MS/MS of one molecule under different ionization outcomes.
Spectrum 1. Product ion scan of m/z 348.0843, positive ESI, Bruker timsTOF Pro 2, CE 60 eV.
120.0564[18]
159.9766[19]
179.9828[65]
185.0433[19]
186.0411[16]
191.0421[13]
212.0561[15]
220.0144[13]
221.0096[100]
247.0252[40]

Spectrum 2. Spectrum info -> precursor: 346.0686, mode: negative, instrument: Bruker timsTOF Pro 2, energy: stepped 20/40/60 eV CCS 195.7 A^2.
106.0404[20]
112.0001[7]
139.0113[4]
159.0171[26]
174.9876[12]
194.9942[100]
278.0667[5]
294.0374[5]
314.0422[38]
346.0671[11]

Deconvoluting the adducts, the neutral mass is 347.0770 from 348.0843 as [M+H]+; 347.0759 from 346.0686 as [M-H]-.
FORMULA: C13H13ClF3N5O
FRAGMENTS: from the [M-H]- precursor, 314.0422 C12H8ClF3N5-; 194.9942 C6H3ClF3N2-; 174.9876 C6H2ClF2N2-; 159.0171 C6H2F3N2-; 106.0404 C5H4N3-
SMILES: COC1CC(c2ncn[nH]2)N(c2ncc(C(F)(F)F)cc2Cl)C1
